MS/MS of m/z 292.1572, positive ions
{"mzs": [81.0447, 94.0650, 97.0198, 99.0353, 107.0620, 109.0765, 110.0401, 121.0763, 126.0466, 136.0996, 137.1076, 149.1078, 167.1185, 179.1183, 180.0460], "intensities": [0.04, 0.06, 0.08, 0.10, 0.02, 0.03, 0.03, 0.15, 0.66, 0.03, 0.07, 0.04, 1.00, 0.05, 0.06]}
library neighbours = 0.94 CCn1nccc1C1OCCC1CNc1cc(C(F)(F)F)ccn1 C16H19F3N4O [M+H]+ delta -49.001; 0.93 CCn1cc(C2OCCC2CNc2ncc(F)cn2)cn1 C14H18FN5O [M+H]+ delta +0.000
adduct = [M+H]+
formula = C14H18FN5O
smiles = c1cnn(CC)c1C1OCCC1CNc1ncc(F)cn1
instrument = Bruker timsTOF Pro 2
collision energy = 20/40/60 eV combined
ccs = 164.3
